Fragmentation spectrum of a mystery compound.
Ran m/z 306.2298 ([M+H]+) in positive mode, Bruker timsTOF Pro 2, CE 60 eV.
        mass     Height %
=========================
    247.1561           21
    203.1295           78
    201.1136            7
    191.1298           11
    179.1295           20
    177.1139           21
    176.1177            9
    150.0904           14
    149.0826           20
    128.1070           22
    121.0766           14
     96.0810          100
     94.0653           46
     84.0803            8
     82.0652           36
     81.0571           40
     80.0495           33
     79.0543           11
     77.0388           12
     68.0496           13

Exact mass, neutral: 305.2216
Which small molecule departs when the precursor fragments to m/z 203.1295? C5H13NO
What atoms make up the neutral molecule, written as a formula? C16H27N5O
Key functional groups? methoxy; tertiary amine; pyrrolidine; pyrimidine
Best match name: N-{[(2S,4S)-4-methoxy-1-methylpyrrolidin-2-yl]methyl}-N-methyl-6-(pyrrolidin-1-yl)pyrimidin-4-amine
Report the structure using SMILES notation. COC1CC(CN(C)c2cc(N3CCCC3)ncn2)N(C)C1
